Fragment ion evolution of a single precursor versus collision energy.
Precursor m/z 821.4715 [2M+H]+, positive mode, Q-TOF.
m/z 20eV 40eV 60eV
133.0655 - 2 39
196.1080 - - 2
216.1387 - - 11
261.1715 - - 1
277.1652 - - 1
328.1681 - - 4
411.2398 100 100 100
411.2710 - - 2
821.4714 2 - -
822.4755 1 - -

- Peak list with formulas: 411.2398 C23H31N4O3+; 216.1387 C14H18NO+; 133.0655 C9H9O+
- What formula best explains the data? C23H30N4O3
- Connectivity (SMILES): CCc1ccccc1C(=O)N1CCCC(n2ncc(N3CCC(O)CC3)cc2=O)C1
